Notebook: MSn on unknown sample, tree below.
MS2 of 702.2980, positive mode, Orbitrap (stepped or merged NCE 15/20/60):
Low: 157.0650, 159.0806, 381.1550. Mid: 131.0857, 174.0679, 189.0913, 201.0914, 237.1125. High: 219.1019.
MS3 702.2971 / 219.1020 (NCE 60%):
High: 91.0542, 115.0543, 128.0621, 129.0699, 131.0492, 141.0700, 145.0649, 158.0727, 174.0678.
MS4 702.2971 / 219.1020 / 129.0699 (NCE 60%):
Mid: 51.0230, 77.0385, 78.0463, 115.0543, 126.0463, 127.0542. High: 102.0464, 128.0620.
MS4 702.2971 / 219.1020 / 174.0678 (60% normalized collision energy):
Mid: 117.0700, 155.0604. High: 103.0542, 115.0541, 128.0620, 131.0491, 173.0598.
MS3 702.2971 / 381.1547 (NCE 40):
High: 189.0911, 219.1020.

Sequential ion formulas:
C32H48NO16+, minus C19H33NO13 gives C13H15O3+, minus C3H6O3 gives C10H9+
C32H48NO16+, minus C19H33NO13 gives C13H15O3+, minus C2H5O gives C11H10O2+
C32H48NO16+, minus C13H23NO8 gives C19H25O8+
Give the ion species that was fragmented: [M+NH4]+. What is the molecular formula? C32H44O16. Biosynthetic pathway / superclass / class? Shikimates and Phenylpropanoids; Lignans; Furanoid lignans. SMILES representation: COc1cc(CC2COC(c3ccc(OC4OC(CO)C(O)C(O)C4O)c(OC)c3)C2CO)ccc1OC1OC(CO)C(O)C(O)C1O. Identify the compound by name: Clemastanin B. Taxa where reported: Sedum sarmentosum.
